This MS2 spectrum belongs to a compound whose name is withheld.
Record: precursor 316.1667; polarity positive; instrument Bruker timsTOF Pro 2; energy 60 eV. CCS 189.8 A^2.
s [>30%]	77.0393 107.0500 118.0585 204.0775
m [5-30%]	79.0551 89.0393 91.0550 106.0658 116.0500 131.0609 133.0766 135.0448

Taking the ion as [M+H]+, the neutral mass is 316.1667 - 1.0073 = 315.1594 Da.
How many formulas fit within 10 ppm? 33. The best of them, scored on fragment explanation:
C17H21N3O3 +3.6 ppm, 87%
C12H22ClN7O +6.3 ppm, 78%
C11H22N7O2P +6.9 ppm, 69%
Scoring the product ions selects C17H21N3O3 (mass error +3.6 ppm, RDBE 9).
Peak-by-peak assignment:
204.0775 C10H10N3O2+, loss of C7H12O
135.0448 C8H7O2+, loss of C9H15N3O
107.0500 C7H7O+, loss of C10H15N3O2
91.0550 C7H7+, loss of C10H15N3O3
89.0393 C7H5+, loss of C10H17N3O3
79.0551 C6H7+, loss of C11H15N3O3
77.0393 C6H5+, loss of C11H17N3O3; phenyl
Structural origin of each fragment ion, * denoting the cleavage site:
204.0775 *OC(=O)c1ccc(-n2cncn2)c(C)c1
135.0448 *OC(=O)c1ccc(*)c(C)c1
91.0550 *c1ccc(*)c(C)c1
89.0393 *c1ccc(*)c(C)c1
Verdict: COC1CCCC(OC(=O)c2ccc(-n3cncn3)c(C)c2)C1 (formula C17H21N3O3).
